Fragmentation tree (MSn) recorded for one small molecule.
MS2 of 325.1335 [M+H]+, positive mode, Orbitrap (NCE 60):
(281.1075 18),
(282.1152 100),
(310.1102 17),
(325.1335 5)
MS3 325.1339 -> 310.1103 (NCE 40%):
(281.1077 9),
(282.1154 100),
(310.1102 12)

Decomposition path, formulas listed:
C22H17N2O+ -(CH3)-> C21H14N2O+
1. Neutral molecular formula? C22H16N2O
2. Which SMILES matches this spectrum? COc1ccc2[nH]c3c(-c4cccc5ccccc45)nccc3c2c1
